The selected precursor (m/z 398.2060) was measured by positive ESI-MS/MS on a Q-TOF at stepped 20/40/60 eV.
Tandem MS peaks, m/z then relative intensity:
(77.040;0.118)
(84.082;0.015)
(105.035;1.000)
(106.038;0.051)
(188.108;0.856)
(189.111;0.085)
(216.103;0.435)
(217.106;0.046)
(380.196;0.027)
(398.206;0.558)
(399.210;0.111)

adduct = [M+H]+
formula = C20H26F3N3O2
smiles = O=C(c1ccccc1)N1CCCC1(C)C(=O)NCC1CCN(CC(F)(F)F)C1
